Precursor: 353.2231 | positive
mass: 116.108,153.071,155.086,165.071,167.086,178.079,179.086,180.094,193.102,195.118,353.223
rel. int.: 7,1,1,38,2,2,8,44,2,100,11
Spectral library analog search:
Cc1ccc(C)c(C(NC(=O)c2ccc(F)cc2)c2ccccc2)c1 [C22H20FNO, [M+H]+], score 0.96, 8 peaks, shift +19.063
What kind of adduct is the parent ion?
[M+H]+
Anyone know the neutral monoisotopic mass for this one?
352.2151
Give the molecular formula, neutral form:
C22H28N2O2
For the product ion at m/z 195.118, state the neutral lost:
C7H14N2O2
Molecular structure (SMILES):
Cc1cccc(C(NC(=O)N2CCCC(CO)C2)c2cccc(C)c2)c1
Instrument:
Bruker timsTOF Pro 2
CE:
20/40/60 eV combined
CCS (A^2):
189.7
